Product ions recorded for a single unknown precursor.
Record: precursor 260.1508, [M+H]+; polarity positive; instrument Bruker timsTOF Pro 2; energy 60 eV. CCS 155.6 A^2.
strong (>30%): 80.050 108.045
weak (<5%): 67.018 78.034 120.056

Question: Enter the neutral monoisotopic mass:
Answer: 259.1433
Question: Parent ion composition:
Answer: C13H18N5O+
Question: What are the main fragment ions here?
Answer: 108.045 C6H6NO+, 80.050 C5H6N+
Question: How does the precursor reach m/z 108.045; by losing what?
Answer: C7H12N4
Question: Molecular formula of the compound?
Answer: C13H17N5O
Question: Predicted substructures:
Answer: amide, piperidine
Question: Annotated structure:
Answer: Cn1cccc1C(=O)N1CCCCC1c1nc[nH]n1
